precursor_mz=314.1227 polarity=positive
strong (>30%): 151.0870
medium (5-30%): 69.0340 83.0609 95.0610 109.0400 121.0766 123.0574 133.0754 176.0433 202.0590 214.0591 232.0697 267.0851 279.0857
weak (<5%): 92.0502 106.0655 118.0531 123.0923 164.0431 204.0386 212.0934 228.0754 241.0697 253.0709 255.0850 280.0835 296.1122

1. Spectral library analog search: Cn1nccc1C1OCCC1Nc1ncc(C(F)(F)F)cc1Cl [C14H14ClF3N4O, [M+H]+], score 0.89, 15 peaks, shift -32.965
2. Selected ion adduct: [M+H]+
3. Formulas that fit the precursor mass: C9H20ClN5O5 (+0.4 ppm), C13H14F3N5O (+1.2 ppm), C12H21F2NO4S (-1.6 ppm), C10H24ClN5S2 (-2.4 ppm), C13H22F3NS2 (+2.7 ppm); 38 CHNOPSFCl formulas within 10 ppm
4. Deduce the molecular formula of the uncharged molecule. C13H14F3N5O
5. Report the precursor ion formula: C13H15F3N5O+
6. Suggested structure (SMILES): Cn1nccc1C1OCCC1Nc1ccc(C(F)(F)F)nn1
7. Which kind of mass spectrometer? Bruker timsTOF Pro 2
8. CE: 40 eV
9. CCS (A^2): 165.8
